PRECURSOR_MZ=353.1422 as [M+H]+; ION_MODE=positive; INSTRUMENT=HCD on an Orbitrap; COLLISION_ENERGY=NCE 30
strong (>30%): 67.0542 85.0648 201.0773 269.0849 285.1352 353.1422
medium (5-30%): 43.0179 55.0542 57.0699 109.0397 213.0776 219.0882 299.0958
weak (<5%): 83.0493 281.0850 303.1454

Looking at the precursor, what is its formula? C16H19F2N4O3+
Which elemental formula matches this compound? C16H18F2N4O3
Molecular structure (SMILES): Cc1c(C(=O)Nc2ccc(OC(F)F)nc2)cnn1C1CCOCC1
Compound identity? N-[6-(difluoromethoxy)pyridin-3-yl]-5-methyl-1-(oxan-4-yl)-1H-pyrazole-4-carboxamide
